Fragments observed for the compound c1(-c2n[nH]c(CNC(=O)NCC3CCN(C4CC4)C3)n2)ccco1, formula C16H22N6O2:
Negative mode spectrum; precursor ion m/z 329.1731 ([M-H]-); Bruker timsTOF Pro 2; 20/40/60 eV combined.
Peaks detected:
strong (>30%): 163.063
medium (5-30%): 135.068 147.044 189.042 329.174
